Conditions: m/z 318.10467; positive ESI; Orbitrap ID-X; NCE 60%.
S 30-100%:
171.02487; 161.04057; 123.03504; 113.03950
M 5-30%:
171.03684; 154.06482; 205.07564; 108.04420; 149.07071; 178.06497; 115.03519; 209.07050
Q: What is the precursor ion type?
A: [M+H]+
Q: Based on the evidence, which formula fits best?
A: C16H13F2N3O2
Q: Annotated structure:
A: c1(NC(=O)c2cccc(OC(F)F)c2)ccc2c(C)[nH]nc2c1
